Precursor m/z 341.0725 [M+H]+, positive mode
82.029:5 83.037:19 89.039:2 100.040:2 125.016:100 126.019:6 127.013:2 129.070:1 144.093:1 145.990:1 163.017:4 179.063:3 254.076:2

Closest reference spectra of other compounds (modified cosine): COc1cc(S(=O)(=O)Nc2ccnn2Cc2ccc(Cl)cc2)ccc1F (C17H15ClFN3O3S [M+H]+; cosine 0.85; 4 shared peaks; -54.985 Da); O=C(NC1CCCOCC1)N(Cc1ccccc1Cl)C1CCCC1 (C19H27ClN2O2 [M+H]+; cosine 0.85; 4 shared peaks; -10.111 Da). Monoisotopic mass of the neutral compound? 340.0648. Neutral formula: C15H17ClN2O3S. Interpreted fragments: 125.016 C7H6Cl+, 83.037 C4H5NO+, 82.029 C4H4NO+. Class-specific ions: 125.016 = chlorobenzyl. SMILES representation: O=S(=O)(Cc1ccno1)NC(c1ccc(Cl)cc1)C1CCC1. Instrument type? Bruker timsTOF Pro 2. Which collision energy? 40 eV. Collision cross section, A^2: 185.8.
